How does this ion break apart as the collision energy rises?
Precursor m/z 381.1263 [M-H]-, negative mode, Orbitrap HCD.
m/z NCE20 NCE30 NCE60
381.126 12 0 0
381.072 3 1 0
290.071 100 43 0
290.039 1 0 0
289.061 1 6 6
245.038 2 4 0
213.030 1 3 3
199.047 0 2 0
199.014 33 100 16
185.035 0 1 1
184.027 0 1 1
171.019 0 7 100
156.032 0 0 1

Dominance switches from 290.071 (C17H10N2O3-) to 171.019 (C9H3N2O2-) across the collision energy range.
Main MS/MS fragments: 290.071 C17H10N2O3-; 199.014 C10H3N2O3-; 171.019 C9H3N2O2-
Write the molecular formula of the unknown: C24H18N2O3
Which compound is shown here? 6,7-bis(benzyloxy)-4-oxo-1,4-dihydroquinoline-3-carbonitrile
SMILES: c1c(OCc2ccccc2)c(OCc2ccccc2)cc2c(=O)c(C#N)c[nH]c12
